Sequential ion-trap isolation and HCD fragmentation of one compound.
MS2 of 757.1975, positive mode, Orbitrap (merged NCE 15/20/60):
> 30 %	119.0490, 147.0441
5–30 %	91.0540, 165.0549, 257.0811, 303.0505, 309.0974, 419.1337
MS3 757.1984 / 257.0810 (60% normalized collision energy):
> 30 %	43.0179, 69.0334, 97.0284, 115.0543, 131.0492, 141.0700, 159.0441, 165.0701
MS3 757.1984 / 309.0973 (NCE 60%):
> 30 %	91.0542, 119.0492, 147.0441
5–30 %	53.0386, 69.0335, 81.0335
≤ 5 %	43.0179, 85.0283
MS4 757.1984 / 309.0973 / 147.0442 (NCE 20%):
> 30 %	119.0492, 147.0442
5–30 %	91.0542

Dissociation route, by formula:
C36H37O18+, minus C21H24O14 gives C15H13O4+
C36H37O18+, minus C21H20O11 gives C15H17O7+, minus C6H10O5 gives C9H7O2+
1. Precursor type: [M+H]+
2. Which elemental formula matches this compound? C36H36O18
3. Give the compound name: Variabiloside E
4. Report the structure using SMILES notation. C(=O)(C=Cc1ccc(O)cc1)OC1C(COC2OC(C)C(O)C(O)C2O)OC(Oc2c(-c3ccc(O)c(O)c3)oc3cc(O)cc(O)c3c2=O)C(O)C1O
5. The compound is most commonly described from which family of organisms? Rubiaceae
